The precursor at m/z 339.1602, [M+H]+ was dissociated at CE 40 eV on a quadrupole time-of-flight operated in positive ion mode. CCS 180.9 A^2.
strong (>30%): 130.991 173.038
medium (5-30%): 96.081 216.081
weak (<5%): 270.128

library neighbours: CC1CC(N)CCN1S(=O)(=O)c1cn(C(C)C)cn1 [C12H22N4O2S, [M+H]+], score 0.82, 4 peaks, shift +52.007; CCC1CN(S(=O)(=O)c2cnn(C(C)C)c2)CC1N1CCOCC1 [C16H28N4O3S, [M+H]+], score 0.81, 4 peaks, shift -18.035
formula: C14H22N6O2S
fragments: 270.128 C12H20N3O2S+, 216.081 C8H14N3O2S+, 130.991 C3H3N2O2S+, 96.081 C6H10N+
rdbe: 7
smiles: CC(C)n1cc(S(=O)(=O)N2CCCC(n3ccnn3)CC2)cn1
